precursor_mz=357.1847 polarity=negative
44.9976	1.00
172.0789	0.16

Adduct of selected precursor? [M+HCOO]-. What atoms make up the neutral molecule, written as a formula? C16H28N2O2S. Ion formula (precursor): C17H29N2O4S-. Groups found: amide; thioether. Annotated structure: O=C(CCSCCC(=O)NC1CCCC1)NC1CCCC1. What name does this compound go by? N-cyclopentyl-3-[3-(cyclopentylamino)-3-oxopropyl]sulfanylpropanamide. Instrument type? Orbitrap ID-X. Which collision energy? NCE 20%.
